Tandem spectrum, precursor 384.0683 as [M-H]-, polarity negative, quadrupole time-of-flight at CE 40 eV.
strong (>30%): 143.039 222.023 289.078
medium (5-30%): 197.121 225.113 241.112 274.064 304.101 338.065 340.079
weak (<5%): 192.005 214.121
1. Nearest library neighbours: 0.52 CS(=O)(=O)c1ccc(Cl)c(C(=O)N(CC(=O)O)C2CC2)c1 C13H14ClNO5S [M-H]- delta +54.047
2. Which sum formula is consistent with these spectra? C17H20ClNO5S
3. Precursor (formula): C17H19ClNO5S-
4. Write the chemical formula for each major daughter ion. 304.101 C16H18NO3S-, 289.078 C15H15NO3S-, 222.023 C10H8NO3S-
5. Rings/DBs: 8
6. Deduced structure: CS(=O)(=O)c1ccc(Cl)c(C(=O)N2C(C(=O)O)CC3CCCCC32)c1
